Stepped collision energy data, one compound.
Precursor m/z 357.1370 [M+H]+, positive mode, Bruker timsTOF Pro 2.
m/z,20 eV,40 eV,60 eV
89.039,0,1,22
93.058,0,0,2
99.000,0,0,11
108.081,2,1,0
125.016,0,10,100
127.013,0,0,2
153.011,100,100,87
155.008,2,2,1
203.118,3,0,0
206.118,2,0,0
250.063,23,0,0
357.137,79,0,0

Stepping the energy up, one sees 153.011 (C8H6ClO+) lose its lead to 125.016 (C7H6Cl+).
FORMULA	C20H21ClN2O2
SMILES	C1CN(C(=O)c2ccc(C)cc2Cl)CC1C(=O)N(C)c1ccccc1
